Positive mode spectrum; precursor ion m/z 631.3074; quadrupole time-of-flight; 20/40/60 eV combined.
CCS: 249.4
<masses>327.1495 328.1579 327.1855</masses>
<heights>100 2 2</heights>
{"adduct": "[2M+Na]+", "formula": "C17H21FN2O2"}
